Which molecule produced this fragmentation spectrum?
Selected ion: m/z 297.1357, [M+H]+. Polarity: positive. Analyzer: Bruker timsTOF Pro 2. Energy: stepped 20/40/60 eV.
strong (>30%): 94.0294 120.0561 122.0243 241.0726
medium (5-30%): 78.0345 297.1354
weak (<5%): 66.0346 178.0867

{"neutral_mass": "296.1273", "precursor_ion": "C16H17N4O2+", "fragments": "241.0726 C12H9N4O2+; 120.0561 C6H6N3+; 94.0294 C5H4NO+", "neutral_losses": "C4H8 (butene) to 241.0726", "formula": "C16H16N4O2", "rdbe": "11", "groups": "pyridine", "smiles": "CC(C)COc1ncccc1-c1nc(-c2ccccn2)no1"}
